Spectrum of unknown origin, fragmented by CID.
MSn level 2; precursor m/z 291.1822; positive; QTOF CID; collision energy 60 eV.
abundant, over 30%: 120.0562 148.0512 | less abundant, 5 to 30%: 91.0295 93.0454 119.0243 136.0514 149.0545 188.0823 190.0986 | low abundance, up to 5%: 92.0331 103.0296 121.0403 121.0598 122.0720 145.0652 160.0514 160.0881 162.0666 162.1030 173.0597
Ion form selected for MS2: [M+H]+
Top-ranked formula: C15H22N4O2
Suggested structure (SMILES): N1(C(=O)Nc2cccnc2N2CCCC2)CCCC1CO
